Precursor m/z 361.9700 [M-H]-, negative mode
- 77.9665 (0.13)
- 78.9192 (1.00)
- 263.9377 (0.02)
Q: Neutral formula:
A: C12H14BrNO5S
Q: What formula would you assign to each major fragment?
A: 78.9192 Br-, 77.9665 NO2S-
Q: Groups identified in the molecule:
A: carboxylic acid; methoxy; sulfonamide; benzene ring; aryl bromide
Q: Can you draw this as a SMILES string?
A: COc1ccc(Br)c(S(=O)(=O)NC2CC(C(=O)O)C2)c1
Q: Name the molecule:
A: 3-(2-bromo-5-methoxybenzenesulfonamido)cyclobutane-1-carboxylic acid
Q: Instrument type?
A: Bruker timsTOF Pro 2
Q: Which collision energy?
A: 60 eV
Q: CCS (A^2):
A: 164.5
